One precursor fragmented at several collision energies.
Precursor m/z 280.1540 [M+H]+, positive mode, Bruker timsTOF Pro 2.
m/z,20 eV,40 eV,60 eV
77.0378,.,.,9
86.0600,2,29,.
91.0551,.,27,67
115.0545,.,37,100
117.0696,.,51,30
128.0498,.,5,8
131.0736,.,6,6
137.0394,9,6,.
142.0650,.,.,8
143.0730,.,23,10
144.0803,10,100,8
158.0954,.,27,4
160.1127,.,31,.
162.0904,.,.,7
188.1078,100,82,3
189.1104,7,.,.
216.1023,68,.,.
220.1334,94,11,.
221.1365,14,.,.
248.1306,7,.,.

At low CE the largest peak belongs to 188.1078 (C12H14NO+); by high CE, 115.0545 (C9H7+) is largest.
Which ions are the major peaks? 220.1334 C13H18NO2+; 216.1023 C13H14NO2+; 188.1078 C12H14NO+; 160.1127 C11H14N+; 158.0954 C11H12N+; 144.0803 C10H10N+; 143.0730 C10H9N+; 117.0696 C9H9+
Assigned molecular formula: C15H21NO4
Annotated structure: COC(OC)C(=O)N1CCOC(C)(c2ccccc2)C1
